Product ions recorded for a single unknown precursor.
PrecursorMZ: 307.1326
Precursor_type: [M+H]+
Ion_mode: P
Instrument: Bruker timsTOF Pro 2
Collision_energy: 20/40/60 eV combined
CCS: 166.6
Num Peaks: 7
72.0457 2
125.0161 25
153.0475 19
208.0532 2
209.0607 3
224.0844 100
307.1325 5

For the [M+H]+ case the neutral comes to 307.1326 - 1.0073 = 306.1253 Da.
Accurate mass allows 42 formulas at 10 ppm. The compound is C15H19ClN4O (+1.9 ppm, 8 rings plus double bonds).
Reading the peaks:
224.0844 C12H15ClNO+, loss of C3H5N3
153.0475 C9H10Cl+, loss of C6H10N4O
125.0161 C7H6Cl+, loss of C8H14N4O; chlorobenzyl
Identified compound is 2-(3-chlorophenyl)-2-methyl-N-[2-(3-methyl-4H-1,2,4-triazol-4-yl)ethyl]propanamide; C15H19ClN4O; Cc1nncn1CCNC(=O)C(C)(C)c1cccc(Cl)c1
